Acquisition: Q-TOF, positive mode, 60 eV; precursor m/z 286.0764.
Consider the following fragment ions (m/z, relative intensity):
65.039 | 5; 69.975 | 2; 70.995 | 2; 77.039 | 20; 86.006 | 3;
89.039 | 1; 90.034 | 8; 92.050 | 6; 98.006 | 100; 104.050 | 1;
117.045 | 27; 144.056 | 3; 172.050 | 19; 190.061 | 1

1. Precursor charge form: [M+H]+
2. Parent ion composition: C13H12N5OS+
3. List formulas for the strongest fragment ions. 172.050 C9H6N3O+; 98.006 C4H4NS+; 77.039 C6H5+
4. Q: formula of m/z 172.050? C9H6N3O+
5. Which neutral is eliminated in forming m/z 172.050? C4H6N2S
6. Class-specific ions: 77.039 = phenyl
7. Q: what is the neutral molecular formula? C13H11N5OS
8. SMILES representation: O=C(NCc1nccs1)c1ncn(-c2ccccc2)n1
9. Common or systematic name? 1-phenyl-N-[(1,3-thiazol-2-yl)methyl]-1H-1,2,4-triazole-3-carboxamide
